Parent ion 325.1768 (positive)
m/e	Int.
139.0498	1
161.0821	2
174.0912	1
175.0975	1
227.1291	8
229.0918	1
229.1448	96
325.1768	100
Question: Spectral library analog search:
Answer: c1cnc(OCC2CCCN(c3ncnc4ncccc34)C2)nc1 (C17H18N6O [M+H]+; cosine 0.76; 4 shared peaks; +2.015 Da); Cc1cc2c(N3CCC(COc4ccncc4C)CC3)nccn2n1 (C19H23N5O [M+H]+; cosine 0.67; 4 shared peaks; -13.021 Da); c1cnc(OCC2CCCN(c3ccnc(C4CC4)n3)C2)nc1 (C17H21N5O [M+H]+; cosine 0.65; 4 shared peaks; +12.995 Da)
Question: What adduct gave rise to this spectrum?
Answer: [M+H]+
Question: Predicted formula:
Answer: C17H20N6O
Question: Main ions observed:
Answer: 229.1448 C13H17N4+, 227.1291 C13H15N4+
Question: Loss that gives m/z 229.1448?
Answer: C4H4N2O
Question: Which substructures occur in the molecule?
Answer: piperidine, pyrazole, pyrimidine
Question: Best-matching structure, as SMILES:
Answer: C1(COc2ncccn2)CCCN(c2cc(C)nc3ccnn23)C1
Question: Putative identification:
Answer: 2-[(1-{5-methylpyrazolo[1,5-a]pyrimidin-7-yl}piperidin-3-yl)methoxy]pyrimidine
Question: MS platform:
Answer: Orbitrap ID-X
Question: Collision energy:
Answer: NCE 20%
